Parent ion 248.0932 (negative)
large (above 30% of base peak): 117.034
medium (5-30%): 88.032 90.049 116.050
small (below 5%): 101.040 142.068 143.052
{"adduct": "[M-H]-", "formula": "C13H15NO4", "smiles": "COC1CN(C(=O)Cc2cccc(C(=O)O)c2)C1", "instrument": "Bruker timsTOF Pro 2", "collision_energy": "60 eV", "ccs": "162.5"}
